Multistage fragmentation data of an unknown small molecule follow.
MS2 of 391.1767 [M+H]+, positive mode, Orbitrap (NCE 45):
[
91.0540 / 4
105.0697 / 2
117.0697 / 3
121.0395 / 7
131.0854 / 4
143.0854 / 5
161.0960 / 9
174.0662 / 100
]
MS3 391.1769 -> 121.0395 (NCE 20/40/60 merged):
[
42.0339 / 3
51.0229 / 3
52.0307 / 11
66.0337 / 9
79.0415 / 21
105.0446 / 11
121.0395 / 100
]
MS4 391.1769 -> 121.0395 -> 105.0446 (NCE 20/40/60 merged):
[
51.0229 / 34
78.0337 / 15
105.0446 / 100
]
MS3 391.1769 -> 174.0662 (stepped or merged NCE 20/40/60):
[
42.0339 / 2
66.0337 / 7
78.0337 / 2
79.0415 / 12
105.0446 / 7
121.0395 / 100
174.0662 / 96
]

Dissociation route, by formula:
C22H23N4O3+ -(C13H15NO2)-> C9H8N3O+
Formula	C22H22N4O3
Smiles	O=C(N1CC(c2nc(-c3ccncc3)no2)C1)C1(c2ccccc2)CCOCC1
